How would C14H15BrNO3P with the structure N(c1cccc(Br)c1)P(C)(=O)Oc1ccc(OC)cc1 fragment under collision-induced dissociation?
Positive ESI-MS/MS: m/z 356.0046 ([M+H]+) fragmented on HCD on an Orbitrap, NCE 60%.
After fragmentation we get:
small peaks (<5%): 107.049 [C7H7O+]; 109.028 [C6H5O2+]; 121.065; 184.076; 185.036 [C8H10O3P+]; 249.963 [C7H10BrNO2P+]
mid-size peaks (5-30%): 53.039; 77.038 [C6H5+]; 79.054 [C6H7+]; 92.026; 124.052; 125.060 [C7H9O2+]; 138.010 [C6H5NOP+]; 153.034; 170.013 [C7H7O3P+]
big peaks (>30%): 95.049 [C6H7O+]; 123.044 [C7H7O2+]; 135.023
